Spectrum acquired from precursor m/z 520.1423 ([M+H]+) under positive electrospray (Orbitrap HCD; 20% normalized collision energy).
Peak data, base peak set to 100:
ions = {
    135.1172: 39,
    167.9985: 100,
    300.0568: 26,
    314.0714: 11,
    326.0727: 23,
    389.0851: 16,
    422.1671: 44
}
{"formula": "C23H32Cl2NO6P", "class": "Estrane steroids", "smiles": "CC12CCC3c4ccc(OC(=O)N(CCCl)CCCl)cc4CCC3C1CCC2OP(=O)(O)O", "name": "Estramustine phosphate"}
